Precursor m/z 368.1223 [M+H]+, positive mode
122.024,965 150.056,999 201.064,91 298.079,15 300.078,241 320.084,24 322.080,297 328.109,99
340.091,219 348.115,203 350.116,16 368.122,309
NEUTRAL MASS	367.1144
CANDIDATE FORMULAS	C19H20ClF2NO2 (-0.1 ppm), C17H16F3N3O3 (+1.8 ppm), C13H15F2N9S (+3.0 ppm), C21H19FNO2P (+3.5 ppm), C10H13F4N9O2 (+6.0 ppm); 106 CHNOPSFCl formulas within 10 ppm
FORMULA	C17H16F3N3O3
PRECURSOR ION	C17H17F3N3O3+
FRAGMENTS	348.115 C17H16F2N3O3+, 340.091 C15H13F3N3O3+, 328.109 C17H15FN3O3+, 322.080 C15H11F3N3O2+, 300.078 C15H11FN3O3+, 201.064 C9H8F3N2+
NEUTRAL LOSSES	FH (hydrogen fluoride) to 348.115, C2H4 (ethylene) to 340.091, C2H6O (ethanol) to 322.080
SMILES	CCOc1ncccc1C(=O)Nc1ccc(NC(C)=O)cc1C(F)(F)F
NAME	N-[4-acetamido-2-(trifluoromethyl)phenyl]-2-ethoxypyridine-3-carboxamide
INSTRUMENT	Bruker timsTOF Pro 2
COLLISION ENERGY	20 eV
CCS	181.2
